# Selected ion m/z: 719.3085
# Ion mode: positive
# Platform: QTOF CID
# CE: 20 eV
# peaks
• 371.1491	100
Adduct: [2M+Na]+
Neutral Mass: 348.1586
Formula: C20H20N4O2
